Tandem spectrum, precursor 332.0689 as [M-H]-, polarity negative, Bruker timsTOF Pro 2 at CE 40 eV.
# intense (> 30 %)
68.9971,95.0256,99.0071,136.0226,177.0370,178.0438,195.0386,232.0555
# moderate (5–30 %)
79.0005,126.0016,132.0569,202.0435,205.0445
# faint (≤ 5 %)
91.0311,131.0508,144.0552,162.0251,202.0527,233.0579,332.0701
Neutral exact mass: 333.0759
Formula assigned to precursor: C13H13F3N3O2S-
Q: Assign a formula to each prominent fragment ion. 232.0555 C11H10N3OS-; 205.0445 C10H9N2OS-; 126.0016 C5H4NOS-; 99.0071 C2H2F3O-; 68.9971 C3HO2-
Q: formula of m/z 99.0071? C2H2F3O-
Interpret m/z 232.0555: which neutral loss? C2H3F3O
What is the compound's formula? C13H14F3N3O2S
DBE: 7
Which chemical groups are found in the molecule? amide; thiazole; trifluoromethyl
Give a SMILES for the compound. Cn1cccc1-c1csc(NC(=O)CCOCC(F)(F)F)n1
Best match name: N-[4-(1-methyl-1H-pyrrol-2-yl)-1,3-thiazol-2-yl]-3-(2,2,2-trifluoroethoxy)propanamide
